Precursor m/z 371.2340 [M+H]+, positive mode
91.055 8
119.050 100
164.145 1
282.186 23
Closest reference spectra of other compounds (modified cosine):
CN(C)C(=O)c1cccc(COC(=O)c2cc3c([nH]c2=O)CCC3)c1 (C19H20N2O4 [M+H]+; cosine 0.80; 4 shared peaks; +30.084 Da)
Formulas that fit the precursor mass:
C19H37ClF2S (-1.4 ppm), C22H30N2O3 (+2.9 ppm), C22H33ClF2 (+7.7 ppm); 43 CHNOPSFCl formulas within 10 ppm
Candidate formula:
C22H30N2O3
Which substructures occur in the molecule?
amide; alcohol; benzene ring
Propose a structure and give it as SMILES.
C(NC(=O)c1ccc(C)cc1)(C(=O)NCCO)C12CC3CC(CC(C3)C1)C2
Instrument:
Bruker timsTOF Pro 2
Which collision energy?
40 eV
CCS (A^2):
194.5
